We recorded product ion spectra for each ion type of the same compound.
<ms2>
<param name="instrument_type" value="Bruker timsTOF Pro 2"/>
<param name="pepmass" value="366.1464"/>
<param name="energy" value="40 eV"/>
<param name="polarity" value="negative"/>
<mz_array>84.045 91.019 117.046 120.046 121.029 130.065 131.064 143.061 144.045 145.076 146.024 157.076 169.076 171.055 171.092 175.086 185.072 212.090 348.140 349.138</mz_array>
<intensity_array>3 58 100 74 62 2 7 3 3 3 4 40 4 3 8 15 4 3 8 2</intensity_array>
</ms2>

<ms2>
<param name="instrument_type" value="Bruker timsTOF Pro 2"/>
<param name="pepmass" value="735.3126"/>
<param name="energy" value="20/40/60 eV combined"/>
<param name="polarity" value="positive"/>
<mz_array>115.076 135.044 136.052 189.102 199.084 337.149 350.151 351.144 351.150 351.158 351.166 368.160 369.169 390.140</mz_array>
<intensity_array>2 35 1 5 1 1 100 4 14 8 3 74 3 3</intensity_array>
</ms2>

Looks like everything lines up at 367.1537 from 366.1464 as [M-H]-, 367.1527 from 735.3126 as [2M+H]+ neutral.
{"formula": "C20H21N3O4", "fragments": "from the [M-H]- precursor, 157.076 C10H9N2-; 121.029 C7H5O2-; 120.046 C7H6NO-; 117.046 C7H5N2-; 91.019 C6H3O-", "smiles": "O=C(CNc1ccccc1N1CCCC1=O)NCc1ccc2c(c1)OCO2", "name": "N-[(1,3-dioxaindan-5-yl)methyl]-2-{[2-(2-oxopyrrolidin-1-yl)phenyl]amino}acetamide"}
